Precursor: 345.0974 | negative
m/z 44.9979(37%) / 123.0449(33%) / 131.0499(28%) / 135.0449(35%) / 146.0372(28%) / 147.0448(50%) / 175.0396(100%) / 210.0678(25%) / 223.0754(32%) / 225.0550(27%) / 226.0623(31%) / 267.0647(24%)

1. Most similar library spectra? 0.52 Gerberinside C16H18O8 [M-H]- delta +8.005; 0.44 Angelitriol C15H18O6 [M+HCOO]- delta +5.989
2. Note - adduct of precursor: [M-H]-
3. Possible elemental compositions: C18H18O7 (-1.7 ppm), C14H14F4N4O2 (-1.8 ppm), C13H27ClO4S2 (+2.2 ppm), C19H22O2S2 (-4.2 ppm); 48 CHNOPSFCl formulas within 5 ppm
4. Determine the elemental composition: C18H18O7
5. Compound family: Organooxygen compounds / Ethers
6. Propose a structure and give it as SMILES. COCc1c(O)cc(C)cc1Oc1c(C)c2c(c(O)c1O)C(=O)OC2
7. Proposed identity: 6,7-dihydroxy-5-[3-hydroxy-2-(methoxymethyl)-5-methylphenoxy]-4-methyl-3H-2-benzofuran-1-one
8. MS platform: Orbitrap ID-X
9. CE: NCE 60%
